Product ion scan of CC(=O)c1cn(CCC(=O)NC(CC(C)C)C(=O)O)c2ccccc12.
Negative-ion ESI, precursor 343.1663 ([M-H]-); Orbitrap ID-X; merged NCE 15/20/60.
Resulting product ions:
158.0598 100
184.0964 91
116.0496 31
343.1641 7
140.1070 3
